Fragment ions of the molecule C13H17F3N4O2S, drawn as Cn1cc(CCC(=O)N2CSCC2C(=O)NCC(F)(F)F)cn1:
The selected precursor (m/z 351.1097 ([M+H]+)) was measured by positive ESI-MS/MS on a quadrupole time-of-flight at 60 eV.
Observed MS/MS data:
mass=95.0607;height=100 (C5H7N2+) | mass=137.0719;height=7 | mass=88.0219;height=5 (C3H6NS+) | mass=109.0762;height=2 (C6H9N2+) | mass=83.0607;height=2 (C4H7N2+)
CCS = 171.8
